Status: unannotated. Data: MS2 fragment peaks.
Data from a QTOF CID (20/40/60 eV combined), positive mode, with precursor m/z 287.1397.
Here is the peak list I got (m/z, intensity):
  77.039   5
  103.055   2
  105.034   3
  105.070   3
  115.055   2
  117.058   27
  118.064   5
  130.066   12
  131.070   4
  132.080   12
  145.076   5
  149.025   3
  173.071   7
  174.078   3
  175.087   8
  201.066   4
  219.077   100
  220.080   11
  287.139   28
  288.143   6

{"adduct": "[M+H]+", "neutral_mass": "286.1317", "precursor_ion": "C16H19N2O3+", "fragments": "219.077 C11H11N2O3+; 201.066 C11H9N2O2+; 175.087 C10H11N2O+; 173.071 C10H9N2O+; 145.076 C9H9N2+; 77.039 C6H5+", "diagnostic_ions": "105.034 = benzoyl, 77.039 = phenyl", "formula": "C16H18N2O3", "rdbe": "9", "groups": "ester; benzene ring; imidazole", "smiles": "Cc1c[nH]c(=O)n1-c1ccc(C(=O)OC2CCCC2)cc1"}
